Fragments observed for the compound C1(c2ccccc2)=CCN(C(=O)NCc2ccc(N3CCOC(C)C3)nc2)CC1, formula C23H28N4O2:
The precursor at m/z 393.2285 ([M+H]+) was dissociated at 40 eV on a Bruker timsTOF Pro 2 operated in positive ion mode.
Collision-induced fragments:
120.082  5, 134.084  3, 176.083  75, 179.118  3, 190.098  6, 191.118  26, 216.114  5, 234.125  100, 393.229  3
